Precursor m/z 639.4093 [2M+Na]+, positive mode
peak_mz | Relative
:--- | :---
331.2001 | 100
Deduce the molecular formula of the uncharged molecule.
C17H28N2O3
What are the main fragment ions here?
331.2001 C17H28N2NaO3+
Instrument:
Bruker timsTOF Pro 2
Energy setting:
20/40/60 eV combined
CCS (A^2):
255.7
